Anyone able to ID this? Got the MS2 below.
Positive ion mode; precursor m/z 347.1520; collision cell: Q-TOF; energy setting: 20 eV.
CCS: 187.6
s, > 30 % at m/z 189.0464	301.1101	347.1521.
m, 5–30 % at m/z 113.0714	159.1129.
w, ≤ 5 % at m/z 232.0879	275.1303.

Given [M+H]+, one obtains M = 347.1520 - 1.0073 = 346.1447 Da.
Formula: C17H19FN4O3, +1.7 ppm, RDBE 10 (one of 71 candidates at 10 ppm).
So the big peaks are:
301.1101 C15H14FN4O2+, loss of ethanol (C2H6O)
189.0464 C10H6FN2O+, loss of C7H14N2O2
159.1129 C7H15N2O2+, loss of C10H5FN2O
113.0714 C5H9N2O+, loss of C12H11FN2O2
The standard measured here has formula C17H19FN4O3 and structure c1(C(=O)N2CCN(C(=O)OCC)CC2)cc(-c2ccc(F)cc2)[nH]n1.
